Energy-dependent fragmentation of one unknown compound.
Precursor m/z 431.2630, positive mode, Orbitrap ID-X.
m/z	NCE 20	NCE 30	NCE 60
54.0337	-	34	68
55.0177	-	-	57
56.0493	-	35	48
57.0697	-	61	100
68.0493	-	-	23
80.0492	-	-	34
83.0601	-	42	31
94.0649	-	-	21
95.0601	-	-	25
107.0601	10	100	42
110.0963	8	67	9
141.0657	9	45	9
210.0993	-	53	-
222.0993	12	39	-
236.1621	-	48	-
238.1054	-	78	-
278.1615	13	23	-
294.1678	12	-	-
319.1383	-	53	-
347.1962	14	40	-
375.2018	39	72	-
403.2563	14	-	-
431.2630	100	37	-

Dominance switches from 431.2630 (C19H31N10O2+) to 57.0697 (C4H9+) across the collision energy range.
ADDUCT	[M+H]+
FRAGMENTS	375.2018 C15H23N10O2+; 319.1383 C11H15N10O2+; 294.1678 C12H20N7O2+; 238.1054 C8H12N7O2+; 236.1621 C10H18N7+; 107.0601 C6H7N2+; 95.0601 C5H7N2+; 57.0697 C4H9+
FORMULA	C19H30N10O2
NAME	BTTAA
SMILES	n1nc(CN(Cc2cn(C(C)(C)C)nn2)Cc2cn(C(C)(C)C)nn2)cn1CC(=O)O
